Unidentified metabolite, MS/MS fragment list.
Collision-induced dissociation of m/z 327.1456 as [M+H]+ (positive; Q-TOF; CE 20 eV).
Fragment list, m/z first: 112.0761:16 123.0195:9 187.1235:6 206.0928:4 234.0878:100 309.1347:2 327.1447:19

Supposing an [M+H]+ ion, M works out to 327.1456 - 1.0073 = 326.1383 Da.
Accurate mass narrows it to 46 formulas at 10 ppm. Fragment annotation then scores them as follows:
C17H18N4O3 +1.3 ppm, 100%
C14H19FN4O4 -2.2 ppm, 100%
C15H23N2O4P -3.7 ppm, 100%
Candidate C17H18N4O3 preferred (+1.3 ppm, RDBE 11); candidates such as C14H19FN4O4 achieve the same coverage only with more heteroatom kinds.
Major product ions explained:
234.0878 C11H12N3O3+, loss of C6H7N
206.0928 C10H12N3O2+, loss of C7H7NO
187.1235 C12H15N2+, loss of C5H4N2O3
123.0195 C5H3N2O2+, loss of C12H16N2O
112.0761 C6H10NO+, loss of C11H9N3O2
Explained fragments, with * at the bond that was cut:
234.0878 *C(=O)C1CCCN(C(=O)c2ccc(=O)[nH]n2)C1
206.0928 *C1CCCN(C(=O)c2ccc(=O)[nH]n2)C1
123.0195 *C(=O)c1ccc(=O)[nH]n1
It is 1-(6-oxo-1,6-dihydropyridazine-3-carbonyl)-N-phenylpiperidine-3-carboxamide, C17H18N4O3; SMILES string O=C(Nc1ccccc1)C1CCCN(C(=O)c2ccc(=O)[nH]n2)C1.
